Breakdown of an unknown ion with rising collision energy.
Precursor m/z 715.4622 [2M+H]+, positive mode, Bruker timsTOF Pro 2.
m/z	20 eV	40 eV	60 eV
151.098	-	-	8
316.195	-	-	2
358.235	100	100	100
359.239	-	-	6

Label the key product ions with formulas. 358.235 C18H28N7O+
Which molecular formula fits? C18H27N7O
Compound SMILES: Cc1nnc2n1CC(C(=O)Nc1cn(C)nc1C1CCCCC1)N(C)C2
